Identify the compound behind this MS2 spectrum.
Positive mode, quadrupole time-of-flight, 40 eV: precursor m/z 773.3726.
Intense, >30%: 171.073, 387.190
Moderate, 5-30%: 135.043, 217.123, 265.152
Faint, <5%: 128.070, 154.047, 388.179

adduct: [2M+H]+
neutral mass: 386.1817
precursor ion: C38H51F6N4O6+
fragments: 387.190 C19H26F3N2O3+, 135.043 C8H7O2+
formula: C19H25F3N2O3
rdbe: 7
groups: urea; benzene ring; trifluoromethyl
smiles: CN(CCC(F)(F)F)C(=O)NCC1(c2ccc3c(c2)OCO3)CCCCC1
